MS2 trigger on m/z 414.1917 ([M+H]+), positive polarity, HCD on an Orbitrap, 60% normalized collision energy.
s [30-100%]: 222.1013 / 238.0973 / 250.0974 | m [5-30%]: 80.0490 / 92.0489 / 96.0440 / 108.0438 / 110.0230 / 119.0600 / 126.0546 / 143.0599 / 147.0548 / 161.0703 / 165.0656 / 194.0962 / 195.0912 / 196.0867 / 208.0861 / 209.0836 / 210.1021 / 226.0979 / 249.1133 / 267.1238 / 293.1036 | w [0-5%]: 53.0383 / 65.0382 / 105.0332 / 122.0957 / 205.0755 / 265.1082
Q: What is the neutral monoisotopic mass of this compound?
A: 413.1852
Q: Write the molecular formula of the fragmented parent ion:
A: C24H24N5O2+
Q: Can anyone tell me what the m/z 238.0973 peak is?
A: C14H12N3O+
Q: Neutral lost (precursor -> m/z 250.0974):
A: C9H12N2O
Q: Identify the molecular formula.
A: C24H23N5O2
Q: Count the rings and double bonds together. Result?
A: 16
Q: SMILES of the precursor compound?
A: c1(NC(=O)N2CCc3nc4cc(-c5ccccc5)[nH]n4c(=O)c3C2)cccc(CC)c1
Q: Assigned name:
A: N-(3-ethylphenyl)-9-oxo-2-phenyl-1,5,6,9-tetrahydropyrazolo[1,5-a]pyrido[4,3-d]pyrimidine-7(8H)-carboxamide
